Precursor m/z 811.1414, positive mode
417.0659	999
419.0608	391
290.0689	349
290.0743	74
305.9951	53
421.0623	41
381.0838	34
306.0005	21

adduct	[2M+Na]+
formula	C18H19ClN2O4S
rdbe	10
smiles	O=C(O)C1CCCN(C(=O)Cc2csc(COc3ccc(Cl)cc3)n2)C1
instrument	Bruker timsTOF Pro 2
collision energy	60 eV
ccs	255.4
